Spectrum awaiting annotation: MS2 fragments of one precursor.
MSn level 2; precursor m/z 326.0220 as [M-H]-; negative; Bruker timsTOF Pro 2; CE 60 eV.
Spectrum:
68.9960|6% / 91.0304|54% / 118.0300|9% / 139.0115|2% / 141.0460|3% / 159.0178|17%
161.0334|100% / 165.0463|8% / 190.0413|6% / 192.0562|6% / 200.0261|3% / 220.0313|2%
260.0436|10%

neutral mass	327.0289
precursor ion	C13H7F3N3O2S-
fragments	161.0334 C6H4F3N2-; 159.0178 C6H2F3N2-; 91.0304 C5H3N2-
formula	C13H8F3N3O2S
rdbe	10
groups	aniline nitrogen, nitrile, sulfonamide, benzene ring, pyridine, trifluoromethyl
smiles	N#Cc1cccc(S(=O)(=O)Nc2cccc(C(F)(F)F)n2)c1
